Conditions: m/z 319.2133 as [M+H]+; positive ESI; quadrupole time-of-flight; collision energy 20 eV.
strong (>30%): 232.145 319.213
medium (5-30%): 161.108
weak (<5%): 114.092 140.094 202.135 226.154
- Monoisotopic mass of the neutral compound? 318.2056
- Suggest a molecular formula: C17H26N4O2
- What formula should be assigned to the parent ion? C17H27N4O2+
- Note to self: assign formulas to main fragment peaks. 232.145 C13H18N3O+; 161.108 C10H13N2+
- Output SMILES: C1(=O)C(NCc2cccnc2)CCCN1CCN1CCOCC1
